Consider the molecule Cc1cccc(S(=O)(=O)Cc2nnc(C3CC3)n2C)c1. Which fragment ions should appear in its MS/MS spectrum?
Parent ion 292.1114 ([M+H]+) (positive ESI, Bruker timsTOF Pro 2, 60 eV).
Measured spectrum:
Peak m/z      rel. int. (%)
---------------------------
78.034        6
81.045        26
82.065        3
95.061        9
96.056        5
97.064        6
110.072       7
111.079       5
121.064       5
122.072       100
134.071       4
136.087       76
